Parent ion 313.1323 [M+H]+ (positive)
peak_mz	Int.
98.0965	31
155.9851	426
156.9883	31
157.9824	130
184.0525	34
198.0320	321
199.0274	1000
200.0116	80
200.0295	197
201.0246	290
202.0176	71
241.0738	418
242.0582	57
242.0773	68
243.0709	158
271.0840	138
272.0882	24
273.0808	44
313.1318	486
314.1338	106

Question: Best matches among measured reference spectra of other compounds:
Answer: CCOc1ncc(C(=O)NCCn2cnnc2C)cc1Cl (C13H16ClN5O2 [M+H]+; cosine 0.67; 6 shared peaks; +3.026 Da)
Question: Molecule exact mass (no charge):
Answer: 312.1241
Question: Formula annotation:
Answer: C15H21ClN2O3
Question: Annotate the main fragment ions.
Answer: 241.0738 C11H14ClN2O2+; 199.0274 C8H8ClN2O2+; 155.9851 C6H3ClNO2+
Question: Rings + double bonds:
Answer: 6
Question: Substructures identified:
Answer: amide, pyridine, morpholine, aryl chloride
Question: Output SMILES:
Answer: CC(C)Oc1ncc(C(=O)N2CCOCC2(C)C)cc1Cl
Question: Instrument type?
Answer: Bruker timsTOF Pro 2
Question: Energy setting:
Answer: 20 eV
Question: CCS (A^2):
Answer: 177.3
